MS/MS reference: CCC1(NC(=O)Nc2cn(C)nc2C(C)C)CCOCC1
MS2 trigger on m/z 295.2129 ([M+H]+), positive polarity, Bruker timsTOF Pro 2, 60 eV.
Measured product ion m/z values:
69.046:24 C3H5N2+
80.051:22 C5H6N+
81.046:131 C4H5N2+
82.054:77 C4H6N2+
82.066:25 C5H8N+
96.057:136 C4H6N3+
97.040:69 C4H5N2O+
98.073:37 C4H8N3+
107.024:43 C5H3N2O+
109.028:24 C6H5O2+
109.077:46 C6H9N2+
123.092:21 C7H11N2+
124.051:1000 C5H6N3O+
136.051:31
150.067:56 C7H8N3O+
166.098:78 C8H12N3O+
